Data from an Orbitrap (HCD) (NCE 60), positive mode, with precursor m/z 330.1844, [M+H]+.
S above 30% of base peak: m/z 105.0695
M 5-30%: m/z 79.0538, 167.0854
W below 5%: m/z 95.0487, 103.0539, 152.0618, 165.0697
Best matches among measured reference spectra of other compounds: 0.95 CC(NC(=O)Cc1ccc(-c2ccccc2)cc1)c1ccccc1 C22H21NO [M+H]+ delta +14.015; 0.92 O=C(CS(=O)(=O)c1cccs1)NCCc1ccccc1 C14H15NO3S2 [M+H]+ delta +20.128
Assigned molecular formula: C23H23NO
Can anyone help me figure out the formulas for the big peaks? 167.0854 C13H11+; 105.0695 C8H9+; 103.0539 C8H7+; 79.0538 C6H7+
Structure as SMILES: Cc1ccc(CNC(=O)CC(c2ccccc2)c2ccccc2)cc1
